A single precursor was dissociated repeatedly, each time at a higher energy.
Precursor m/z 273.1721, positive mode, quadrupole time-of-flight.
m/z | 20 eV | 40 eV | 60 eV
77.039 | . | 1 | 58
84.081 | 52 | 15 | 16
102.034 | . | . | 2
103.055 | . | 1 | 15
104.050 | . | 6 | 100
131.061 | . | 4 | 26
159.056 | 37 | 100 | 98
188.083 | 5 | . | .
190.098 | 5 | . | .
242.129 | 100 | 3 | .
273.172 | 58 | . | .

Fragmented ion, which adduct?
[M+H]+
So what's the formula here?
C15H20N4O
Elucidated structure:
CNC1CCCN(C(=O)c2n[nH]c3ccc(C)cc23)C1
Identified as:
N-methyl-1-(5-methyl-1H-indazole-3-carbonyl)piperidin-3-amine
